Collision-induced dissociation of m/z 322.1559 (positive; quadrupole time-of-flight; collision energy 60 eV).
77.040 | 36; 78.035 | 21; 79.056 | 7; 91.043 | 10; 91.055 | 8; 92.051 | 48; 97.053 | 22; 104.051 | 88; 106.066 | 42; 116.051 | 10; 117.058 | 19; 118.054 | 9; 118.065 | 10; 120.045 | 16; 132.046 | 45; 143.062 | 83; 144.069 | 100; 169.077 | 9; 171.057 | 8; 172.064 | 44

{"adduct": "[M+H]+", "neutral_mass": "321.1477", "formula": "C19H19N3O2", "precursor_ion": "C19H20N3O2+", "smiles": "O=C(c1cccc(NCc2cc(C)on2)c1)N(C)c1ccccc1"}
